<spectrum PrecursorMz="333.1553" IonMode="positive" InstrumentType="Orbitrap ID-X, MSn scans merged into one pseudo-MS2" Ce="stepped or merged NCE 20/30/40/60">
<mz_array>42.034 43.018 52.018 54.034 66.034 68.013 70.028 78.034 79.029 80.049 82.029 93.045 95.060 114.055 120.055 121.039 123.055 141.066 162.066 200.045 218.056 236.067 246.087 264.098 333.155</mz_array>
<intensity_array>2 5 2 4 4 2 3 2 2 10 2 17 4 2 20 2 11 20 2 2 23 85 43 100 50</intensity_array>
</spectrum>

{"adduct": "[M+H]+", "formula": "C16H20N4O4", "groups": "ester; amide; morpholine; pyrazole; pyrimidine", "name": "ethyl 5,7-dimethyl-2-(4-morpholinylcarbonyl)pyrazolo[1,5-a]pyrimidine-6-carboxylate", "smiles": "O=C(OCC)c1c(C)nc2cc(C(=O)N3CCOCC3)nn2c1C"}
